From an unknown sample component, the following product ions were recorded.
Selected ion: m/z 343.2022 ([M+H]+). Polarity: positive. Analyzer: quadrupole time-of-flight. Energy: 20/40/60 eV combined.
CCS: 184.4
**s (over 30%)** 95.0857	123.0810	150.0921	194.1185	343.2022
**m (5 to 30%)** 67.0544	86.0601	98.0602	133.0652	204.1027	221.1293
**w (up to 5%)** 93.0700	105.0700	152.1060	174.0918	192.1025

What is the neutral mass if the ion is [M+H]+? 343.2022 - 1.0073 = 342.1949 Da.
Within 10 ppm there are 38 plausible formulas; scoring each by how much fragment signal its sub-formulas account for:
C13H26N8OS -0.3 ppm, 100%
C20H26N2O3 +1.7 ppm, 99%
C15H27ClN6O +4.2 ppm, 99%
C14H27N6O2P +4.7 ppm, 100%
C13H23FN8O2 +6.2 ppm, 100%
Candidate C20H26N2O3 preferred (+1.7 ppm, RDBE 9); candidates such as C13H26N8OS achieve the same coverage only with more heteroatom kinds.
The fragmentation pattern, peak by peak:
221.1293 C12H17N2O2+, loss of C8H10O
194.1185 C11H16NO2+, loss of C9H11NO
150.0921 C9H12NO+, loss of C11H15NO2
123.0810 C8H11O+, loss of C12H16N2O2
95.0857 C7H11+, loss of C13H16N2O3
Q: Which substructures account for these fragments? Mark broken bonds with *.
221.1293 *NCCC(=O)N1CCOc2ccccc2C1
194.1185 *C(=O)CCNC(=O)C1CC2CCC1C2
123.0810 *C(=O)C1CC2CCC1C2
95.0857 *C1CC2CCC1C2
The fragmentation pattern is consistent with O=C(NCCC(=O)N1CCOc2ccccc2C1)C1CC2CCC1C2, formula C20H26N2O3.
